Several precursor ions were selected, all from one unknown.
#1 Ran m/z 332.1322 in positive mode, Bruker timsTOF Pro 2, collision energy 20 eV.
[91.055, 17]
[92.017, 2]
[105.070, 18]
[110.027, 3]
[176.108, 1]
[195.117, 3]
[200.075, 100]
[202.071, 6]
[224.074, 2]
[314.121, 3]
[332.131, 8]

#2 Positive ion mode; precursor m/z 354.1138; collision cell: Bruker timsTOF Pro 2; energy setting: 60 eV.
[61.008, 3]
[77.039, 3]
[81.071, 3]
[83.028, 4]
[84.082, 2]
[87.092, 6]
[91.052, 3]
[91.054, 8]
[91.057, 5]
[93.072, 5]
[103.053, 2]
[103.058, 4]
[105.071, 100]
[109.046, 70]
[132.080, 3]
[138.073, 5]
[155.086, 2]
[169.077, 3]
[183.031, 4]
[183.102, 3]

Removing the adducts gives 331.1249 from 332.1322 as [M+H]+; 331.1246 from 354.1138 as [M+Na]+.
1. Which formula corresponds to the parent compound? C18H21NO3S
2. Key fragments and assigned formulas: from the [M+Na]+ precursor, 132.080 C9H10N+; 105.071 C8H9+; 91.054 C7H7+; 77.039 C6H5+
3. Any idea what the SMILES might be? Cc1ccccc1CC(=O)NCCS(=O)(=O)Cc1ccccc1
